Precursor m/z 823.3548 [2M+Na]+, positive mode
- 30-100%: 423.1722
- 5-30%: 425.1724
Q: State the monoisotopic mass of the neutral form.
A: 400.1821
Q: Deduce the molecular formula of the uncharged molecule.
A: C22H28N2O3S
Q: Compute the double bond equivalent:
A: 10
Q: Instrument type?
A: Bruker timsTOF Pro 2
Q: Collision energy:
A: 60 eV
Q: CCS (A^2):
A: 284.1
